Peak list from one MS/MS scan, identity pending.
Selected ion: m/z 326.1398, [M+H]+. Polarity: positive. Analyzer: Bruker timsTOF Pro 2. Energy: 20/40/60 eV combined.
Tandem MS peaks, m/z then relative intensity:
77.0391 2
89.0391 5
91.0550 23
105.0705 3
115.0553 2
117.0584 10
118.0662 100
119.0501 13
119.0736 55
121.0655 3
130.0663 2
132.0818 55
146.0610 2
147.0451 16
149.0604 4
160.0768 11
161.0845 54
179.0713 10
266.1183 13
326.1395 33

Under [M+H]+, neutral M equals 326.1398 - 1.0073 = 325.1325 Da.
Within 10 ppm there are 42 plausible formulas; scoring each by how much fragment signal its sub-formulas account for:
C16H20FNO5 -0.1 ppm, 100%
C12H19N7O2S +1.3 ppm, 100%
C19H19NO4 +3.4 ppm, 100%
C14H20ClN5O2 +6.1 ppm, 100%
C13H20N5O3P +6.6 ppm, 100%
Result: C19H19NO4 (+3.4 ppm, RDBE 11). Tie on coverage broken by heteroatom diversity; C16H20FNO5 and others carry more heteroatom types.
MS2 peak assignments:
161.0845 C10H11NO+, loss of C9H9O3
147.0451 C9H7O2+, loss of C10H13NO2
132.0818 C9H10N+, loss of C10H10O4
119.0736 C8H9N+, loss of C11H11O4
119.0501 C8H7O+, loss of C11H13NO3
118.0662 C8H8N+, loss of C11H12O4
91.0550 C7H7+, loss of C12H13NO4; benzyl/tropylium
Conclusion: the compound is c1cc(OCC(=O)N2CCc3ccccc32)ccc1CC(=O)OC, formula C19H19NO4.
